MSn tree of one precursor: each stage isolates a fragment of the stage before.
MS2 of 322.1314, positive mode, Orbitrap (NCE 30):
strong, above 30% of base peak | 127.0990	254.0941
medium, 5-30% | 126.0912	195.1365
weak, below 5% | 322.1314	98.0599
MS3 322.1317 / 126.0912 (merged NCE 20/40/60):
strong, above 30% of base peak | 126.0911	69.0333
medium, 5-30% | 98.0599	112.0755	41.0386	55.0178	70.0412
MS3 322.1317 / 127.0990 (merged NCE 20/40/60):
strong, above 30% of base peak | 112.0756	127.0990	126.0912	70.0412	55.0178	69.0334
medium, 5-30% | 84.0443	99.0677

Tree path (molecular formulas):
C16H21ClN3O2+, minus C9H9ClN2O gives C7H12NO+
C16H21ClN3O2+, minus C9H8ClN2O gives C7H13NO+
Which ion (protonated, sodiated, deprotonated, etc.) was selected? [M+H]+. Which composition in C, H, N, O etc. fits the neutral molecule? C16H20ClN3O2. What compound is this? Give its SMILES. CC(C)(Oc1ccc(Cl)cc1)C(=O)NCCCn1ccnc1.
